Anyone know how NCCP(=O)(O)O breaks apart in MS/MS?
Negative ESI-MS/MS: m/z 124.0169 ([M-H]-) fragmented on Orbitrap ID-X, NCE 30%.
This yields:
124.0164 = 22 C2H7NO3P-
106.9899 = 7 C2H4O3P-
94.9899 = 3 CH4O3P-
78.9586 = 100 O3P-
